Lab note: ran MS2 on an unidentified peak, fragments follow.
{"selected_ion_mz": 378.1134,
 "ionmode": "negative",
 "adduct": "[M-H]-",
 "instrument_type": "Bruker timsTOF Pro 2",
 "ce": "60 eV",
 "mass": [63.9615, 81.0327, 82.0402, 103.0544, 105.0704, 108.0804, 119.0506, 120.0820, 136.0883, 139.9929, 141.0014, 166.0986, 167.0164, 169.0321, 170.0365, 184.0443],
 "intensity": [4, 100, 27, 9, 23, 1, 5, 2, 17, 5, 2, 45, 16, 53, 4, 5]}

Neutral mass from [M-H]-: 378.1134 + 1.0073 = 379.1207 Da.
Against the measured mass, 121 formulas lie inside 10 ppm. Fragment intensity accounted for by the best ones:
C10H21N9O3S2 -0.5 ppm, 99%
C15H15F2N7O3 +0.6 ppm, 99%
C17H21N3O5S +1.3 ppm, 100%
C18H17N7OS -2.2 ppm, 99%
Looks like C17H21N3O5S is the answer: fragments fit, +1.3 ppm, RDBE 9.
Annotated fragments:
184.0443 C8H10NO2S-, loss of C9H10N2O3
169.0321 C8H9O2S-, loss of C9H11N3O3
167.0164 C8H7O2S-, loss of C9H13N3O3
166.0986 C8H12N3O-, loss of C9H8O4S
136.0883 C7H10N3-, loss of C10H10O5S
119.0506 C8H7O-, loss of C9H13N3O4S
105.0704 C8H9-, loss of C9H11N3O5S
103.0544 C8H7-, loss of C9H13N3O5S
82.0402 C3H4N3-, loss of C14H16O5S
Explained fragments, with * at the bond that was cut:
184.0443 *NS(=O)(=O)c1ccc(CC)c(*)c1
169.0321 *c1cc(S(*)(=O)=O)ccc1CC
167.0164 *c1cc(S(*)(=O)=O)ccc1CC
166.0986 *Nc1ccn(C2CCOCC2)n1
The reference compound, CCc1ccc(S(=O)(=O)Nc2ccn(C3CCOCC3)n2)cc1C(=O)O, has the formula C17H21N3O5S.
